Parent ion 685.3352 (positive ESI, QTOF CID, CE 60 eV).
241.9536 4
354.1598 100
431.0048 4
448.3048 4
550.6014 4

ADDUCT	[2M+Na]+
FORMULA	C18H25N3OS
